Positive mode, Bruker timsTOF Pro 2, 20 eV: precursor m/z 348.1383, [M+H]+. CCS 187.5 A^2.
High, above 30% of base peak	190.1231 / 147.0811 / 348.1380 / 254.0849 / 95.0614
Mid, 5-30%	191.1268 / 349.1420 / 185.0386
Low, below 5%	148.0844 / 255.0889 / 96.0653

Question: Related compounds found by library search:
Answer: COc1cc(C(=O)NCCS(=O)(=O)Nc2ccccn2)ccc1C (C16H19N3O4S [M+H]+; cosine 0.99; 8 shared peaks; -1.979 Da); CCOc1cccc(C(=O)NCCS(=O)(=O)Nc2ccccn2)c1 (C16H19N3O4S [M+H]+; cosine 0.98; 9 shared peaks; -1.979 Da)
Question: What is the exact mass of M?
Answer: 347.1304
Question: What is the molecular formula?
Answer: C17H21N3O3S
Question: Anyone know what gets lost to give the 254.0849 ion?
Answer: C5H6N2
Question: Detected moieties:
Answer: amide; sulfonamide; benzene ring; pyridine
Question: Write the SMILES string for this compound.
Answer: CC(C)c1ccc(C(=O)NCCS(=O)(=O)Nc2ccccn2)cc1
